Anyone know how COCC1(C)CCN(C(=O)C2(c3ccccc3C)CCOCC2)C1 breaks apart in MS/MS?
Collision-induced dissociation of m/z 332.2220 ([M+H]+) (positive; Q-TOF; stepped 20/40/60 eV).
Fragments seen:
83.050	3 = C5H7O+
91.055	8 = C7H7+
105.071	26 = C8H9+
115.055	8 = C9H7+
117.071	18 = C9H9+
119.087	17 = C9H11+
129.071	5 = C10H9+
130.078	3 = C10H10+
130.124	7 = C7H16NO+
131.087	32 = C10H11+
141.071	3 = C11H9+
142.079	13 = C11H10+
145.102	15 = C11H13+
157.102	16 = C12H13+
175.113	56 = C12H15O+
332.222	100 = C20H30NO3+
CCS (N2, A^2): 172.9
